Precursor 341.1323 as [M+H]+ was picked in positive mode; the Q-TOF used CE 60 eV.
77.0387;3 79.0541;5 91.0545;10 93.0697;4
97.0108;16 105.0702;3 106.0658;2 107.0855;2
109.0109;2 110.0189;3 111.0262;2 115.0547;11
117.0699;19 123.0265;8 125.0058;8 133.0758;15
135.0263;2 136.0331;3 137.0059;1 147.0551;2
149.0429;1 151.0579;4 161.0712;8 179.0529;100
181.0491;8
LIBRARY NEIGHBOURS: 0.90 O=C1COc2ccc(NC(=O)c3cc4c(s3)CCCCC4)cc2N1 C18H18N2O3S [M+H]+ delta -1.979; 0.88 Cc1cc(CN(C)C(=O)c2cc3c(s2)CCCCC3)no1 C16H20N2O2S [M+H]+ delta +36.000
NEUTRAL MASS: 340.1245
FORMULA: C19H20N2O2S
FRAGMENTS: 179.0529 C10H11OS+; 133.0758 C8H9N2+; 97.0108 C5H5S+
SMILES: C1CCc2cc(C(=O)Nc3ccc4c(c3)CCC(=O)N4)sc2CC1
